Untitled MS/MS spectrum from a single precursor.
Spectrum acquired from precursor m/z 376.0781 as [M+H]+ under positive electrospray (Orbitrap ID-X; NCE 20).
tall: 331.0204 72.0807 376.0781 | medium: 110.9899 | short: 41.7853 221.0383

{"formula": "C17H17N3O3S2", "smiles": "CN(C)CCN(C(=O)c1cccs1)c1nc2cc3c(cc2s1)OCO3"}
